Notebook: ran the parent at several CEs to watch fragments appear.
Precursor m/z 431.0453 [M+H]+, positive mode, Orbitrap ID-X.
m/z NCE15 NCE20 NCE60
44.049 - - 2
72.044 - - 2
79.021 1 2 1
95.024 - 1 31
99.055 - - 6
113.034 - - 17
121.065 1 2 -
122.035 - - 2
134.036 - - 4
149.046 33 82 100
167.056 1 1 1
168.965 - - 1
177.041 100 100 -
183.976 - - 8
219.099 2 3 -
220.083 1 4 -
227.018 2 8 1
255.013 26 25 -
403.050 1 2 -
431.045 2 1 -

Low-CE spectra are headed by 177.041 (C7H5N4O2+); high-CE spectra are headed by 149.046 (C6H5N4O+).
1. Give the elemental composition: C17H15BrN6O3
2. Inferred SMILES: N1CCN(C(=O)Cn2ncn3nccc3c2=O)C(c2ccccc2Br)C1=O
